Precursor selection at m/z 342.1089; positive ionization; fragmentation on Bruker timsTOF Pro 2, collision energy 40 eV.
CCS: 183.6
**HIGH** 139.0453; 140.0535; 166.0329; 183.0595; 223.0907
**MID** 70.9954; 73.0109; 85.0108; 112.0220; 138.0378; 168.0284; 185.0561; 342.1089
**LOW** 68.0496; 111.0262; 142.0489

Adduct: [M+H]+
Formula: C15H17F2N3O2S
Fragments: 139.0453 C7H9NS+, 112.0220 C5H6NS+, 68.0496 C4H6N+
Smiles: Cc1nc(C2CC2)sc1C(=O)NC(C)(C)c1cc(C(F)F)on1
